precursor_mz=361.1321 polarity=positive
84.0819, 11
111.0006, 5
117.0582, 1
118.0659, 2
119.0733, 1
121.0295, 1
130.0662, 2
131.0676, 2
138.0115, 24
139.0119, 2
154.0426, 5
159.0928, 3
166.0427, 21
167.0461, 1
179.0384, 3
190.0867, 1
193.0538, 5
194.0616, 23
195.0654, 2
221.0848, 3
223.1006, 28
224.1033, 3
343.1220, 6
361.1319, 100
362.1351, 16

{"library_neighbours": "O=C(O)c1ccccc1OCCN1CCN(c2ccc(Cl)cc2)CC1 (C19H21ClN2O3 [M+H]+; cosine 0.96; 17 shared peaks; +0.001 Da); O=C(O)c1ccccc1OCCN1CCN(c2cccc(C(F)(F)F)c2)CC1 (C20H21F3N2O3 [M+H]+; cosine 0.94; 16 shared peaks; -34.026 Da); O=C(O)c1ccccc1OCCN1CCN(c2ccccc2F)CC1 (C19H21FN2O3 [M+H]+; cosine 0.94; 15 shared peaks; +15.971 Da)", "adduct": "[M+H]+", "neutral_mass": "360.1241", "candidate_formulas": "C19H21ClN2O3 (+2.1 ppm), C13H21F4N2O3P (+6.2 ppm), C15H17FN8S (-9.1 ppm), C12H26FN2O5PS (-10.0 ppm); 100 CHNOPSFCl formulas within 10 ppm", "formula": "C19H21ClN2O3", "smiles": "O=C(O)c1ccccc1OCCN1CCN(c2ccccc2Cl)CC1", "instrument": "Bruker timsTOF Pro 2", "collision_energy": "stepped 20/40/60 eV", "ccs": "183.7"}
